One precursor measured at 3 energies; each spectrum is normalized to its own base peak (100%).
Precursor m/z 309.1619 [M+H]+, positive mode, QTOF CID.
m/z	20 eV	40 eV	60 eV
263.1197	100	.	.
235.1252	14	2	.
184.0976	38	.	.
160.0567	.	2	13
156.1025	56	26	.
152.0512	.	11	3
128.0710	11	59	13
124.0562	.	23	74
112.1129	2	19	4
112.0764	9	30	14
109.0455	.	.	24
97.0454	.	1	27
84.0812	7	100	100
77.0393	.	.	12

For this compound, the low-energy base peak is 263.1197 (C14H16FN2O2+) and the high-energy base peak is 84.0812 (C5H10N+).
{"formula": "C16H21FN2O3", "name": "ethyl 3-[(3-fluoro-4-methylphenyl)carbamoyl]piperidine-1-carboxylate", "smiles": "C(=O)(Nc1ccc(C)c(F)c1)C1CCCN(C(=O)OCC)C1"}
